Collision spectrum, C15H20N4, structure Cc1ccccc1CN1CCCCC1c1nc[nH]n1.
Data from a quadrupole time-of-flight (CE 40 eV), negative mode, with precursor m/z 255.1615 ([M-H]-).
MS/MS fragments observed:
- DOMINANT: 94.041	151.099
- INTERMEDIATE: 93.020	121.051	149.083	255.162
- MINOR: 68.026	81.033	95.049	107.049	136.087
CCS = 164.1
